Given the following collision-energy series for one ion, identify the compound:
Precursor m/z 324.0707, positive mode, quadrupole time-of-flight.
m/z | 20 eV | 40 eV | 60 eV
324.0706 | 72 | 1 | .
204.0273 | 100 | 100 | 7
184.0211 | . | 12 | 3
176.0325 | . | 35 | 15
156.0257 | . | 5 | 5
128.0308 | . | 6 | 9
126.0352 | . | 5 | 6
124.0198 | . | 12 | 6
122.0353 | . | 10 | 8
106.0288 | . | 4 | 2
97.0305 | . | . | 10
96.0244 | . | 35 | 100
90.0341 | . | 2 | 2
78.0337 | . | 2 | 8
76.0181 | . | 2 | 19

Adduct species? [M+H]+. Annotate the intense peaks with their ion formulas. 176.0325 C7H5F3NO+; 76.0181 C5H2N+. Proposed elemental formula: C13H8F3N5O2. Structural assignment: FC(F)(F)COc1ncccc1-c1nc(-c2cnccn2)no1.
